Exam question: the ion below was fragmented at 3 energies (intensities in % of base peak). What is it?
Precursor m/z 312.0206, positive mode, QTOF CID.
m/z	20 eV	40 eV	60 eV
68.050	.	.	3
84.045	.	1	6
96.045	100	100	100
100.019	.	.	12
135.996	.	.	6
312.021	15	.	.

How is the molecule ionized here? [M+H]+
Key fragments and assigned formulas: 100.019 C7H2N+, 96.045 C5H6NO+
So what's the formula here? C12H10ClN3O3S
Q: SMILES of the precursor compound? Cc1cnc(CNS(=O)(=O)c2ccc(C#N)cc2Cl)o1
